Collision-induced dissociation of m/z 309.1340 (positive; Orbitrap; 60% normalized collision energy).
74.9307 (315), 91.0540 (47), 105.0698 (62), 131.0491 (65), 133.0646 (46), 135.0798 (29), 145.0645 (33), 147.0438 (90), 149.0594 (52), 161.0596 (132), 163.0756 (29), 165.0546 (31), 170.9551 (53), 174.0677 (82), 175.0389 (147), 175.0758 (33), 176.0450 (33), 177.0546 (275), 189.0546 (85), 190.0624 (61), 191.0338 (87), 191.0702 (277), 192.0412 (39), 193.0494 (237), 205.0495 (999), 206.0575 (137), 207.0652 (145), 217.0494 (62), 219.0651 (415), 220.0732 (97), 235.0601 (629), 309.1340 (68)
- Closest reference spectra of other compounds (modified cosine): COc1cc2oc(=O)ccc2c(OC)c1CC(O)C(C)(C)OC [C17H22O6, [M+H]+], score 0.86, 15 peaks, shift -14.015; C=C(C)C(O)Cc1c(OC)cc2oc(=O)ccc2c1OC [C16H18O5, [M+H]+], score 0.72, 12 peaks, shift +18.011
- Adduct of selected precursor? [M+H]+
- What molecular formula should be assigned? C16H20O6
- What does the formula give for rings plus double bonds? 7
- What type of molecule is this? Phenylpropanoids and polyketides / Coumarins and derivatives
- What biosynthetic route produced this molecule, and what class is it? Shikimates and Phenylpropanoids; Coumarins; Simple coumarins
- Which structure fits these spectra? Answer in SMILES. COc1cc2oc(=O)ccc2c(OC)c1CC(O)C(C)(C)O
- Putative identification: Ent-toddalolactone
- Natural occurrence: Toddalia asiatica
